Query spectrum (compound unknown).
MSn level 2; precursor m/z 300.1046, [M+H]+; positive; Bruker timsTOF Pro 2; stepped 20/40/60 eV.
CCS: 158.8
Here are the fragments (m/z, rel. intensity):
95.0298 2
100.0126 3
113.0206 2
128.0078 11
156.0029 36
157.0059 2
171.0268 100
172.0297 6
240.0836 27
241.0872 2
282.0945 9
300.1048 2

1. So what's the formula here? C14H15F2NO4
2. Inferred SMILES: COc1c(F)ccc(F)c1C(=O)N1CCCC1CC(=O)O
